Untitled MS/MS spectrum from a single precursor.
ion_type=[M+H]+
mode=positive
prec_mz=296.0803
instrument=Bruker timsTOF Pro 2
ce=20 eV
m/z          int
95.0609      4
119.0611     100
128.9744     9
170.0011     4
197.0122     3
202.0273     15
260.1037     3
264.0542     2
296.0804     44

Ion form [M+H]+; neutral M computed as 296.0803 - 1.0073 = 295.0730.
Elemental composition C13H14ClN3O3 (+2.2 ppm, RDBE 8), picked from 43 formulas within 10 ppm.
With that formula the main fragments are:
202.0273 C8H9ClNO3+, loss of C5H6N2
170.0011 C7H5ClNO2+, loss of C6H10N2O
128.9744 C5H2ClO2+, loss of C8H13N3O
119.0611 C7H7N2+, loss of C6H8ClNO3
95.0609 C5H7N2+, loss of C8H8ClNO3
Hence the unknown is COC1CC(c2ncc[nH]2)N(C(=O)c2ccoc2Cl)C1, corresponding to C13H14ClN3O3.
